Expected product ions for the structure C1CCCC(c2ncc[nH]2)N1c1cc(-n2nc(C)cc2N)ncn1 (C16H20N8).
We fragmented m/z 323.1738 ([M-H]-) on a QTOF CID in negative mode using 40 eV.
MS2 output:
{"peaks": [[82.041, 2], [108.044, 37], [109.052, 39], [117.045, 4], [119.061, 3], [121.053, 32], [133.077, 9], [148.061, 3], [158.048, 2], [162.078, 21], [172.063, 2], [189.090, 100]]}
CCS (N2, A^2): 180.7
